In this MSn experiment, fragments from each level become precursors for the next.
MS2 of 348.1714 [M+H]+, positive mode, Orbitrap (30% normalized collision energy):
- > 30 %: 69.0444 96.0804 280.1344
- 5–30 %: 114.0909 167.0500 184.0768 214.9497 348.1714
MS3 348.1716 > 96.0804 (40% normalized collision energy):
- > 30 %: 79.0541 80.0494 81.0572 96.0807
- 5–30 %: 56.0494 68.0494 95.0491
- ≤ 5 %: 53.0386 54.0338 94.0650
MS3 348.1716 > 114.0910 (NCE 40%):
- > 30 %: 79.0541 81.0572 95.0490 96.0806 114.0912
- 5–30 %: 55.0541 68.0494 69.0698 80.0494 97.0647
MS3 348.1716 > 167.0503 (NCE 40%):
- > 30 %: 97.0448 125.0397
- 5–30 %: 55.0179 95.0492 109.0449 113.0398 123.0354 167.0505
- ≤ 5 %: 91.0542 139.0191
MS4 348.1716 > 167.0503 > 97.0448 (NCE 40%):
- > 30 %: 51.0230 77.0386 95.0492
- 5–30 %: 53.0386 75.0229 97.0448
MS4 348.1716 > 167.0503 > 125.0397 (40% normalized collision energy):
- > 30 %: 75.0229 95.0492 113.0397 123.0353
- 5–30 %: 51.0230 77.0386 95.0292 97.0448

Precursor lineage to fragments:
C18H23FN3O3+ -(C12H13FN2O3)-> C6H10N+
C18H23FN3O3+ -(C12H11FN2O2)-> C6H12NO+
C18H23FN3O3+ -(C9H15N3O)-> C9H8FO2+ -(C3H2O2)-> C6H6F+
C18H23FN3O3+ -(C9H15N3O)-> C9H8FO2+ -(C2H2O)-> C7H6FO+
1. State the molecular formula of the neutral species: C18H22FN3O3
2. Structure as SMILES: O=C(CCOc1ccccc1F)NC1CC(Cn2ccnc2)CC1O
